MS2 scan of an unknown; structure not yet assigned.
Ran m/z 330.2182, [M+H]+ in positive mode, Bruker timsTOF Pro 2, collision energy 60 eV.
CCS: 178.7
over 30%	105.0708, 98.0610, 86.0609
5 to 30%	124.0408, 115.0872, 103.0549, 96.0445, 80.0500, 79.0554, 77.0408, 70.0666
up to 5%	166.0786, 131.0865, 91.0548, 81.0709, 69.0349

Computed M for [M+H]+: 330.2182 - 1.0073 = 329.2109
Searched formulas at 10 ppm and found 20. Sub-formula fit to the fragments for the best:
C16H28FN3O3 -1.7 ppm, 88%
C19H27N3O2 +1.8 ppm, 92%
C12H24FN9O +6.5 ppm, 92%
Fragment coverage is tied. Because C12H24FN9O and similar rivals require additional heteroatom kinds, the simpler C19H27N3O2 is chosen (+1.8 ppm; RDBE 8).
Working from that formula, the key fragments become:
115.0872 C5H11N2O+, loss of C14H17NO
105.0708 C8H9+, loss of C11H19N3O2
103.0549 C8H7+, loss of C11H21N3O2
98.0610 C5H8NO+, loss of C14H20N2O
86.0609 C4H8NO+, loss of C15H20N2O
80.0500 C5H6N+, loss of C14H22N2O2
79.0554 C6H7+, loss of C13H21N3O2
77.0408 C6H5+, loss of C13H23N3O2; phenyl
70.0666 C4H8N+, loss of C15H20N2O2; pyrrolinium (proline/pyrrolidine immonium)
Structural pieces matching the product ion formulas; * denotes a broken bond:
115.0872 *N1CCC(C(N)=O)C1
77.0408 *c1cccc(*)c1
70.0666 *C1CCN(*)C1
Final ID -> Cc1cccc(C2(CNC(=O)N3CCC(C(N)=O)C3)CCCC2)c1 | C19H27N3O2
FYI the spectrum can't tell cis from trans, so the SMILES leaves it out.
